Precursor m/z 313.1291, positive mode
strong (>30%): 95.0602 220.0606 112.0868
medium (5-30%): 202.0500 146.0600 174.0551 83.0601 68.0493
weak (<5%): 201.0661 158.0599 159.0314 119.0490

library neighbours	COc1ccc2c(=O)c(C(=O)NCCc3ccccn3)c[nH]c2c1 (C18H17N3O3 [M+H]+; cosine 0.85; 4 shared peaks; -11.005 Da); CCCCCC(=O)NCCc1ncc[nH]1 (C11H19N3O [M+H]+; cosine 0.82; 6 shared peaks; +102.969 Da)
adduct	[M+H]+
formula	C16H16N4O3
fragments	202.0500 C11H8NO3+, 201.0661 C11H9N2O2+, 174.0551 C10H8NO2+, 158.0599 C10H8NO+, 146.0600 C9H8NO+, 112.0868 C5H10N3+, 95.0602 C5H7N2+, 83.0601 C4H7N2+
rdbe	11
groups	amide; methoxy; benzene ring; pyridine; imidazole
smiles	COc1ccc2c(=O)c(C(=O)NCCc3cnc[nH]3)c[nH]c2c1
instrument	Orbitrap ID-X
collision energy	NCE 60%
